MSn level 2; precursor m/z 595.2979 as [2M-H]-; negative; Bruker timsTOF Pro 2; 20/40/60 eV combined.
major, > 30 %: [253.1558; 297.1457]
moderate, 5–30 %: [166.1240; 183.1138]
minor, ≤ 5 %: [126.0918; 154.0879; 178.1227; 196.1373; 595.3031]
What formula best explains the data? C14H22N2O5. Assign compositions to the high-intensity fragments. 297.1457 C14H21N2O5-; 253.1558 C13H21N2O3-; 183.1138 C9H15N2O2-; 166.1240 C10H16NO-. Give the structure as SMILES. CNC(=O)C12CCOCC1CN(C(=O)C(C)(C)C(=O)O)C2.
